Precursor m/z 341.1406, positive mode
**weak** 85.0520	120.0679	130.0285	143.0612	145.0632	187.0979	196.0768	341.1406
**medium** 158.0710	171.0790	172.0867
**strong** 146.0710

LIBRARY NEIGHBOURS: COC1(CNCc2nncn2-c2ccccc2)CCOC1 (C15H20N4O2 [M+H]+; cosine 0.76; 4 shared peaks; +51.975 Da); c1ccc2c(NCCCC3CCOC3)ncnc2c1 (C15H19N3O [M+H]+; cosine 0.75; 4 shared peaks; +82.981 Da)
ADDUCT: [M+H]+
NEUTRAL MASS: 340.1336
CANDIDATE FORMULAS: C18H17FN4O2 (-0.7 ppm), C9H19F2N8O2P (-1.0 ppm), C15H21ClF4N2 (+1.1 ppm); 31 CHNOPSFCl formulas within 5 ppm
FORMULA: C18H17FN4O2
FRAGMENTS: 172.0867 C10H10N3+; 171.0790 C10H9N3+; 158.0710 C9H8N3+; 146.0710 C8H8N3+
GROUPS: amide, benzene ring, pyridine, pyrazole, aryl fluoride
SMILES: O=C(COc1ccc(F)cc1)NCCn1cc(-c2ccncc2)cn1
INSTRUMENT: Orbitrap ID-X
COLLISION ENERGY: NCE 45
